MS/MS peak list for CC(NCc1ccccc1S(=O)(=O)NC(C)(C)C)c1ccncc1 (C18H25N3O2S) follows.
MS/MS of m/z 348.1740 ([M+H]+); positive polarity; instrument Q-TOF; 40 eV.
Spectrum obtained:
196.0438=127 "C9H10NO2S+"
182.0280=29
170.0279=510 "C7H8NO2S+"
153.0015=93 "C7H5O2S+"
152.0174=157 "C7H6NOS+"
134.0069=328
125.0066=59 "C6H5OS+"
122.0847=29 "C7H10N2+"
109.0118=167 "C6H5S+"
107.0612=29 "C6H7N2+"
106.0661=999 "C7H8N+"
94.0663=21 "C6H8N+"
80.0508=44 "C5H6N+"
78.0360=23 "C2H8NS+"
77.0400=23 "C6H5+"
